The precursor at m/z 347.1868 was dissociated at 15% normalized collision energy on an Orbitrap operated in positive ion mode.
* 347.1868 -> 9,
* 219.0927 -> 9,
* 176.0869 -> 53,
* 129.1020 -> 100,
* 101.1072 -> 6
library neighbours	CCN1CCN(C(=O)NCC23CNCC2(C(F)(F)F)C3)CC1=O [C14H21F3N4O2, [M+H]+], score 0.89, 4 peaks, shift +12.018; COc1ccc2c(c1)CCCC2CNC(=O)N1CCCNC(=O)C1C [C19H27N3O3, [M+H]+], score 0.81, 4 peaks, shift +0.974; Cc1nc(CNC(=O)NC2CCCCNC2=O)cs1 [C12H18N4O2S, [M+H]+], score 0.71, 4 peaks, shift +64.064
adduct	[M+H]+
formula	C18H23FN4O2
smiles	Cn1cc(CCNC(=O)N2CC(=O)N(C)C(C)C2)c2ccc(F)cc21
